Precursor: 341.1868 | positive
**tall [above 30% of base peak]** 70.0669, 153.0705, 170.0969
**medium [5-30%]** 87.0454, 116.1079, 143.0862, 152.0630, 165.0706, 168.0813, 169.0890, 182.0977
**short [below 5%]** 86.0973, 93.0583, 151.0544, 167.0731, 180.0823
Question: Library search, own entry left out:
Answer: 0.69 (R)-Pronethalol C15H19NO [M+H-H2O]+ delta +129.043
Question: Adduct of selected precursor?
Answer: [M+H]+
Question: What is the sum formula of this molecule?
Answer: C20H24N2O3
Question: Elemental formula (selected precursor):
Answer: C20H25N2O3+
Question: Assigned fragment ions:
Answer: 170.0969 C12H12N+; 169.0890 C12H11N+; 168.0813 C12H10N+; 153.0705 C12H9+; 152.0630 C12H8+; 116.1079 C6H14NO+; 87.0454 C4H7O2+; 70.0669 C4H8N+
Question: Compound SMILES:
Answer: CCOC(=O)C(C)(C)NCC(=O)Nc1ccccc1-c1ccccc1
Question: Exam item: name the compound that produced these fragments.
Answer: ethyl 2-{[({[1,1'-biphenyl]-2-yl}carbamoyl)methyl]amino}-2-methylpropanoate
Question: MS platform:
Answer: Bruker timsTOF Pro 2
Question: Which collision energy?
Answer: 60 eV
Question: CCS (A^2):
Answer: 181.2
